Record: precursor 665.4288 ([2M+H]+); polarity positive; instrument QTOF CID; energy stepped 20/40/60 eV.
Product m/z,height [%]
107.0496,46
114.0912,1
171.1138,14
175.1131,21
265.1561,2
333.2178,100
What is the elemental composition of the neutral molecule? C19H28N2O3. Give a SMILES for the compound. O=C(NCc1ccc(OC2CCCC2)cc1)NC1CCC(O)CC1. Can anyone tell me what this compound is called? 1-{[4-(cyclopentyloxy)phenyl]methyl}-3-(4-hydroxycyclohexyl)urea.
